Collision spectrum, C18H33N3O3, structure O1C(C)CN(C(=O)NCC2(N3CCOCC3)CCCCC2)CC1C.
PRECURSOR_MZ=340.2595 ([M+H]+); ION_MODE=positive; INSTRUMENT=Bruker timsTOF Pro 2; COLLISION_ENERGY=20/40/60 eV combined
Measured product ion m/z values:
TALL [above 30% of base peak]:
340.2603 [C18H34N3O3+],253.1919 [C14H25N2O2+],142.0867 [C7H12NO2+],116.1073 [C6H14NO+]
MEDIUM [5-30%]:
98.0967 [C6H12N+],84.0445 [C4H6NO+],88.0758 [C4H10NO+],225.1602 [C12H21N2O2+],95.0857 [C7H11+]
SHORT [below 5%]:
114.0914 [C6H12NO+],70.0651 [C4H8N+]
CCS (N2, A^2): 185.8
